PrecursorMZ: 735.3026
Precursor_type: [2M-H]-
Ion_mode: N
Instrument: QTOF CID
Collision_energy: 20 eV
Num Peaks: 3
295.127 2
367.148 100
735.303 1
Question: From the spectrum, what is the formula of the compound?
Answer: C18H22F2N2O4
Question: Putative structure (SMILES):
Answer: CC(=O)N1CCC(C(=O)N(CCC(=O)O)Cc2cccc(F)c2F)CC1
